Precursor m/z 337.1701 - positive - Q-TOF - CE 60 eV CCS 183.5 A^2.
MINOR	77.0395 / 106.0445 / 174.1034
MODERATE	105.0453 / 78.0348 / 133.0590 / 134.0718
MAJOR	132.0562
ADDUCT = [M+H]+
FORMULA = C16H24N4O2S
SMILES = CC(C)n1ncc2cc(CN3CCC(C)S(=O)(=O)CC3)cnc21
